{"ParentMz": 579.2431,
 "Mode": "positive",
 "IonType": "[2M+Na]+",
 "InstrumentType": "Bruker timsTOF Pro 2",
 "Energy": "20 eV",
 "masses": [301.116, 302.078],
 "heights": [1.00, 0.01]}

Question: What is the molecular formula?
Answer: C14H18N2O4
Question: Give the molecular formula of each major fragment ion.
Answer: 301.116 C14H18N2NaO4+
